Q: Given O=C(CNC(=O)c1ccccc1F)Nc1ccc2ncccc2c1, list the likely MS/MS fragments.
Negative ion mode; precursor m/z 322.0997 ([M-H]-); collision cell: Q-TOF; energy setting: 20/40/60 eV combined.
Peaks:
75.024 2 C6H3-
95.030 3 C6H4F-
102.035 4 C7H4N-
132.045 10 C8H6NO-
134.041 9 C8H5FN-
143.061 100 C9H7N2-
158.024 3 C9H4NO2-
178.031 31 C9H5FNO2-
198.067 4 C11H8N3O-
226.062 45 C12H8N3O2-
258.104 9 C17H12N3-
284.084 2
302.094 10 C18H12N3O2-
322.100 74 C18H13FN3O2-
Collision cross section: 180.9
